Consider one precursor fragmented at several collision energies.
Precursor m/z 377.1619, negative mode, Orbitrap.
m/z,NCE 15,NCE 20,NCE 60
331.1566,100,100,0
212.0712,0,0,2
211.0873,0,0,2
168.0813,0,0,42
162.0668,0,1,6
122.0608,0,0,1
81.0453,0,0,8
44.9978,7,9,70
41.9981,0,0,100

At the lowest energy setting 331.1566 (C20H19N4O-) is the base peak; at the highest, 41.9981 (CNO-) is.
Q: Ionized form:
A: [M+HCOO]-
Q: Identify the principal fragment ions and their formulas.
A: 331.1566 C20H19N4O-, 168.0813 C12H10N-, 41.9981 CNO-
Q: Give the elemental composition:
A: C20H20N4O
Q: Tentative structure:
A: O=C(NC1CCc2nc[nH]c2C1)c1cc(C2CC2)nc2ccccc12
